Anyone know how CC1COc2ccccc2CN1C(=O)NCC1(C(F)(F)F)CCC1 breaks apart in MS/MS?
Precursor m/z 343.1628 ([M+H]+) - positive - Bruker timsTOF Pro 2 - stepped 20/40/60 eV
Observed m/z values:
# Intense (>30%)
164.108 237.121 [C10H16F3N2O+]
# Moderate (5-30%)
77.039 [C6H5+] 97.045 [C6H6F+] 107.049 [C7H7O+] 135.081 [C9H11O+] 147.081 [C10H11O+] 343.163 [C17H22F3N2O2+]
